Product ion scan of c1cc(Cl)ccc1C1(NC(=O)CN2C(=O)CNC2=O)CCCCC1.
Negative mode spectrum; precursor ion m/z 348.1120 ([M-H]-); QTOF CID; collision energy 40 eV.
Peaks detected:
mz,intensity,formula
83.0265,4,C3H3N2O-
84.0090,5,C3H2NO2-
99.0213,15,C3H3N2O2-
111.0009,15,C6H4Cl-
113.0360,63,C4H5N2O2-
153.1028,14,C8H13N2O-
263.0950,30,C14H16ClN2O-
265.1113,100,C14H18ClN2O-
291.0898,7,C15H16ClN2O2-
348.1133,14,C17H19ClN3O3-
Collision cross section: 182.2
